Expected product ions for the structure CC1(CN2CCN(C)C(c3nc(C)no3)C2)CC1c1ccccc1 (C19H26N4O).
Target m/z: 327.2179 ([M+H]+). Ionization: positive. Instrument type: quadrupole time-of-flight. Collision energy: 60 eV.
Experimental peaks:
intense [over 30%]	91.055; 105.071; 115.055; 117.071; 129.070; 130.078
moderate [5 to 30%]	77.040; 103.055; 128.063; 143.087; 145.102
faint [up to 5%]	127.055
CCS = 178.4
